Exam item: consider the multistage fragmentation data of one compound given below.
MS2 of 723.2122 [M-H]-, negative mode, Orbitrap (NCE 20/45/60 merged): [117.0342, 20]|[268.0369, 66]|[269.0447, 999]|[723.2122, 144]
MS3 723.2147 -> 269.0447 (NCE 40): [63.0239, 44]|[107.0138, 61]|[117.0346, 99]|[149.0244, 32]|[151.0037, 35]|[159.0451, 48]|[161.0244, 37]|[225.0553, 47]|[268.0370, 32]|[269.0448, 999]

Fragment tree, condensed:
C33H39O18- -(C18H30O13)-> C15H9O5-
FORMULA	C33H40O18
NP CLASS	Shikimates and Phenylpropanoids; Flavonoids
SMILES	CC1OC(OCC2OC(Oc3cc(O)c4c(=O)cc(-c5ccc(O)cc5)oc4c3)C(OC3OC(C)C(O)C(O)C3O)C(O)C2O)C(O)C(O)C1O
NAME	Ligustroflavone
